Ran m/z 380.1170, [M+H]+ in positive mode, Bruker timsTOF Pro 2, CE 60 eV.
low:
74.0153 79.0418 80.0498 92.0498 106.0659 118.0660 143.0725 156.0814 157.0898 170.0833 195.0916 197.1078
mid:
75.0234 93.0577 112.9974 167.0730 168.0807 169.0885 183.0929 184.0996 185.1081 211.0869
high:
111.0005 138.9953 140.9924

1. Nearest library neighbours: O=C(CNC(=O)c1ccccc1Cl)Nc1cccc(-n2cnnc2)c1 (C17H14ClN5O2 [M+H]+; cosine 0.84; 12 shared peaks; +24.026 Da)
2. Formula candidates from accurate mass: C21H18ClN3O2 (+2.6 ppm), C11H24ClF2N5OS2 (+4.8 ppm), C17H22N3O3PS (-5.9 ppm), C16H16ClF2N7 (-7.0 ppm), C14H23ClN3O5P (+8.8 ppm); 122 CHNOPSFCl formulas within 10 ppm
3. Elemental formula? C21H18ClN3O2
4. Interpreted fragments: 185.1081 C12H13N2+; 138.9953 C7H4ClO+; 111.0005 C6H4Cl+
5. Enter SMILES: O=C(CNC(=O)c1cccc(Cl)c1)Nc1ccc(Cc2ccncc2)cc1
